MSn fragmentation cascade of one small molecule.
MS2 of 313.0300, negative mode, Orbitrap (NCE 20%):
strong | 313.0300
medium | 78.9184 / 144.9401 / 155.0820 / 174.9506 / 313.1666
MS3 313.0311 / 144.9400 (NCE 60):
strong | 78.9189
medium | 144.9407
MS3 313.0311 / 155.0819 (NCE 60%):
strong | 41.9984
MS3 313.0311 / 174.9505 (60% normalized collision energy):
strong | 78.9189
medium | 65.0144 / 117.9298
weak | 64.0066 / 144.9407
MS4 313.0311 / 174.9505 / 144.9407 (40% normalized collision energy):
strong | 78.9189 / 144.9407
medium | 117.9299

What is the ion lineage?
C11H14BrN4O2-, minus C8H12N2O2 gives C3H2BrN2-
C11H14BrN4O2-, minus C4H3BrN2 gives C7H11N2O2-
Adduct	[M-H]-
Formula	C11H15BrN4O2
Smiles	O=C(NCc1[nH]ncc1Br)C12CNCC1COC2
Name	rac-(3aR,6aR)-N-[(4-bromo-1H-pyrazol-5-yl)methyl]-hexahydro-1H-furo[3,4-c]pyrrole-3a-carboxamide
